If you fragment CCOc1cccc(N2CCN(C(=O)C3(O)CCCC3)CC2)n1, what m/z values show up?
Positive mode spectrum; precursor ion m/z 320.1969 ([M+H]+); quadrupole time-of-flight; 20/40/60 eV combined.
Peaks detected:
(320.1973 100%) <C17H26N3O3+>
(208.1453 70%) <C11H18N3O+>
(137.0718 50%) <C7H9N2O+>
(302.1869 19%) <C17H24N3O2+>
(165.1032 13%) <C9H13N2O+>
(95.0498 9%) <C6H7O+>
(180.1139 8%) <C9H14N3O+>
(234.1247 7%) <C12H16N3O2+>
